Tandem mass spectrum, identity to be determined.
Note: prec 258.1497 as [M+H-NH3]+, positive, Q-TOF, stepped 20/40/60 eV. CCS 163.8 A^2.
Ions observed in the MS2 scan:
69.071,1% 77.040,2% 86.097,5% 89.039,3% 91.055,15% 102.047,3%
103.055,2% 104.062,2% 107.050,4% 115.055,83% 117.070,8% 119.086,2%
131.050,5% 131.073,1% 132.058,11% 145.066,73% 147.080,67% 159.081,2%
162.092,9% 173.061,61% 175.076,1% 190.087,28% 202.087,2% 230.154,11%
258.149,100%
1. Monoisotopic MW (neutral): 274.1681
2. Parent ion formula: C16H20NO2+
3. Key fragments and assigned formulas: 147.080 C10H11O+; 145.066 C10H9O+; 115.055 C9H7+
4. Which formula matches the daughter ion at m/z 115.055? C9H7+
5. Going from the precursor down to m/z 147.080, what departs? C6H9NO
6. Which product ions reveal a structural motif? 91.055 = benzyl/tropylium
7. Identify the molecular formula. C16H22N2O2
8. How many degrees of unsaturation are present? 7
9. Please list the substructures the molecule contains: amide; methoxy; primary amine; benzene ring
10. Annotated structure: c1(OC)cccc2c1CCC2(N)C(=O)NC1CC(C)C1
